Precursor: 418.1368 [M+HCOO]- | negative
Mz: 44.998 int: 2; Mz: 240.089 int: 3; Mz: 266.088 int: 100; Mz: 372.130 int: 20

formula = C17H19N5O5
precursor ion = C18H20N5O7-
fragments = 372.130 C17H18N5O5-, 266.088 C10H12N5O4-
class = Nucleosides, nucleotides, and analogues > Purine nucleosides
np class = Carbohydrates; Nucleosides; Purine nucleos(t)ides
name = N6-(4-Hydroxybenzyl)-adenosine
smiles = OCC1OC(n2cnc3c(NCc4ccc(O)cc4)ncnc32)C(O)C1O
instrument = Orbitrap ID-X
collision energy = NCE 15%
